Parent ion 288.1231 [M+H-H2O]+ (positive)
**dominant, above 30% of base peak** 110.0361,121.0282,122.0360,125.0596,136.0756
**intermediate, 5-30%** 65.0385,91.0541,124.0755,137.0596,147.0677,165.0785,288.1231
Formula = C16H19NO5
Fragments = 136.0756 C8H10NO+, 125.0596 C7H9O2+, 122.0360 C7H6O2+, 121.0282 C7H5O2+, 110.0361 C6H6O2+
Rdbe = 8
Smiles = COc1ccccc1OCC(=O)NCC(C)(O)c1ccco1
Instrument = Orbitrap ID-X, MSn scans merged into one pseudo-MS2
Collision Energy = stepped or merged NCE 20/30/40/60
